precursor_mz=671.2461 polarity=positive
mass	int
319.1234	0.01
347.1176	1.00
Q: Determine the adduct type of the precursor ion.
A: [2M+Na]+
Q: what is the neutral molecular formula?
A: C16H18F2N2O3
Q: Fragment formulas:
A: 347.1176 C16H18F2N2NaO3+
Q: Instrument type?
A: Bruker timsTOF Pro 2
Q: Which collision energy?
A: 40 eV
Q: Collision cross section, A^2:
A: 248.1
